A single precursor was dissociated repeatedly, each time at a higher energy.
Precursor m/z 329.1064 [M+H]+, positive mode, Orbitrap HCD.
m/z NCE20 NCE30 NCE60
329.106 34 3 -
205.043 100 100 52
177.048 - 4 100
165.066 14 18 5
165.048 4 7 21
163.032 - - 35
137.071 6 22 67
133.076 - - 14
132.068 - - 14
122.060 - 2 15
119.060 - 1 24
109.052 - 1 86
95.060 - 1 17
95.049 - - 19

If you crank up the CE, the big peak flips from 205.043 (C10H9N2OS+) to 177.048 (C9H9N2S+).
Formula	C16H16N4O2S
Smiles	Cc1ccc(C=NNC(=O)CSc2nc3ccccc3n2C)o1
Name	2-[(1-methyl-1H-benzimidazol-2-yl)sulfanyl]-N'-[(5-methyl-2-furyl)methylene]acetohydrazide
